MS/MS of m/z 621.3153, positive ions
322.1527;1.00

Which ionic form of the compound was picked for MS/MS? [2M+Na]+
Neutral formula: C17H21N3O2
Assign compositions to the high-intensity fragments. 322.1527 C17H21N3NaO2+
MS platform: Bruker timsTOF Pro 2
Collision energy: 20 eV
Collision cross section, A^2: 251.2
